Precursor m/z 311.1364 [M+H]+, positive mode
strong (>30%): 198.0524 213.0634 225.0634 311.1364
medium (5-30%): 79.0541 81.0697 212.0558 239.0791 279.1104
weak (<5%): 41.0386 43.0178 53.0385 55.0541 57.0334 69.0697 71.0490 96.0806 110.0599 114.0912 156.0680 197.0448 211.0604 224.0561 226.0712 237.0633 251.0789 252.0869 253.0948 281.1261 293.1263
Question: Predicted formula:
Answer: C16H17F3N2O
Question: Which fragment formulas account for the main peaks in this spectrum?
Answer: 225.0634 C11H8F3N2+; 213.0634 C10H8F3N2+; 198.0524 C10H7F3N+
Question: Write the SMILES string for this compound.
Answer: OCC1CCCN(c2ccnc3cc(C(F)(F)F)ccc23)C1
Question: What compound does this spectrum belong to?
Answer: {1-[7-(trifluoromethyl)quinolin-4-yl]piperidin-3-yl}methanol
Question: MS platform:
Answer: Orbitrap ID-X
Question: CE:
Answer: 60% (normalized)
